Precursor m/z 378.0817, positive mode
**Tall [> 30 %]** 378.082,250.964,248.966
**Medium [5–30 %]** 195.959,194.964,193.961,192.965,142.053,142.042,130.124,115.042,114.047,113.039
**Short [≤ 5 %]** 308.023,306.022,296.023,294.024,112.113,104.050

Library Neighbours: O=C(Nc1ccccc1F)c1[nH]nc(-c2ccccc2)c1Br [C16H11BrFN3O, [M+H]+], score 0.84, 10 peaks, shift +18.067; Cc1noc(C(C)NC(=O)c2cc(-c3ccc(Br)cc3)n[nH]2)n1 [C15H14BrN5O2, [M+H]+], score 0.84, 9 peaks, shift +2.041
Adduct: [M+H]+
Formula: C17H20BrN3O2
Fragments: 248.966 C10H6BrN2O+; 142.053 C9H6N2+; 130.124 C7H16NO+
Smiles: CCN(CC1CCOC1)C(=O)c1[nH]nc(-c2ccccc2)c1Br
Instrument: Bruker timsTOF Pro 2
Collision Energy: stepped 20/40/60 eV
Ccs: 178.6
